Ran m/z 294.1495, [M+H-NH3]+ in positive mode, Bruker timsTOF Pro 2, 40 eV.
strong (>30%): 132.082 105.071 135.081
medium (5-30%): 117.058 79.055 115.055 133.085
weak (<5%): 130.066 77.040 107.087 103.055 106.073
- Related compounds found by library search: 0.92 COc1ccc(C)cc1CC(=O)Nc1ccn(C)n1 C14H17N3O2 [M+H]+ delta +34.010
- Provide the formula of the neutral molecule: C19H22N2O2
- Precursor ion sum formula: C19H20NO2+
- Please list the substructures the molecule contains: amide; methoxy; primary amine; benzene ring
- Best-matching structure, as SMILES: COc1ccc(C)cc1CC(=O)NC1Cc2ccccc2C1N
